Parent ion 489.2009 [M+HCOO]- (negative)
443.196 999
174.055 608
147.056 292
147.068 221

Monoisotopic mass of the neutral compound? 444.2022
Assigned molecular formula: C23H24N8O2
Which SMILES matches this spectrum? O=C(Nc1ccc2[nH]nc(NC(=O)C3CCn4ccnc4C3)c2c1)C1CCn2ccnc2C1
Which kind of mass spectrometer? Orbitrap ID-X
CE: stepped or merged NCE 15/20/60
